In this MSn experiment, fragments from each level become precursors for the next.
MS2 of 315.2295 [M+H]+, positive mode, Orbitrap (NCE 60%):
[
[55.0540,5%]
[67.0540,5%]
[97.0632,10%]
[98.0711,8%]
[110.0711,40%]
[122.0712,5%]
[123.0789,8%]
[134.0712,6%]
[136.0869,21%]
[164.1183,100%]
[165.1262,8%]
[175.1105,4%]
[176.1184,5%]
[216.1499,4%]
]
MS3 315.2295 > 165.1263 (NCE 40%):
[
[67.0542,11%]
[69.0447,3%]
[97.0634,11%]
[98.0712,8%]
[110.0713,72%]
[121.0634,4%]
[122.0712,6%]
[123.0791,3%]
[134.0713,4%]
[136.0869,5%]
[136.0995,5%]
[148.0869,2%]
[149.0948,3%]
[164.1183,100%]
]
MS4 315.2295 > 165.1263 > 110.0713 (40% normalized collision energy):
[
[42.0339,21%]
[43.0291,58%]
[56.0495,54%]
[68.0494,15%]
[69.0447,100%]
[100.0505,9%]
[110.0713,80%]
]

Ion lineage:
C17H27N6+ -(C8H12N3)-> C9H15N3+ -(C4H7)-> C5H8N3+
Q: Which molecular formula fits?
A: C17H26N6
Q: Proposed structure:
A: CC(C)Cc1cc(N2CCC(Cc3nncn3C)CC2)ncn1
